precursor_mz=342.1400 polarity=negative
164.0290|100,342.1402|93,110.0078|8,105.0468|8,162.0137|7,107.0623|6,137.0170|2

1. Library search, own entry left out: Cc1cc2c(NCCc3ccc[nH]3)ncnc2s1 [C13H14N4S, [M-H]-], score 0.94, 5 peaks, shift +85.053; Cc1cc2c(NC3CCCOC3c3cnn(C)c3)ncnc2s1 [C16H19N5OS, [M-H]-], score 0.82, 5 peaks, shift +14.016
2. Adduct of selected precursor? [M-H]-
3. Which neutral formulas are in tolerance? C17H21N5OS (+1.7 ppm), C15H28Cl2FNO2 (-2.4 ppm), C14H25N5OS2 (-8.1 ppm); 48 CHNOPSFCl formulas within 10 ppm
4. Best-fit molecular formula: C17H21N5OS
5. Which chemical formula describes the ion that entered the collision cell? C17H20N5OS-
6. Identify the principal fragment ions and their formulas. 164.0290 C7H6N3S-, 162.0137 C7H4N3S-, 107.0623 C6H7N2-, 105.0468 C6H5N2-
7. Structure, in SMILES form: CCn1nccc1C1OCCC1CNc1ncnc2sc(C)cc12
8. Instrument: Bruker timsTOF Pro 2
9. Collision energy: stepped 20/40/60 eV
10. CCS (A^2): 181.6
